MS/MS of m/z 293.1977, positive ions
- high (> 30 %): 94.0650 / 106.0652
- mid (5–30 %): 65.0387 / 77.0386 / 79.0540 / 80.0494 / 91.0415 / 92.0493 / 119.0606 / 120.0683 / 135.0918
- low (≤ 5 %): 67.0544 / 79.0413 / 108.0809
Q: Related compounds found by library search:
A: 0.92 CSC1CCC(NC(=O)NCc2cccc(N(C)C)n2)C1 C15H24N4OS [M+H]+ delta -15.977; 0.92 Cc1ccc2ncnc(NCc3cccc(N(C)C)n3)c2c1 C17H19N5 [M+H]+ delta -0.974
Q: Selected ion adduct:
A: [M+H]+
Q: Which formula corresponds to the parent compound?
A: C15H24N4O2
Q: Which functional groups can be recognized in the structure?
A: methoxy, urea, pyridine
Q: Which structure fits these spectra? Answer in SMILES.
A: COCC(NC(=O)NCc1cccc(N(C)C)n1)C1CC1
Q: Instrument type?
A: Bruker timsTOF Pro 2
Q: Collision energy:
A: 60 eV
Q: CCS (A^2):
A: 170.6
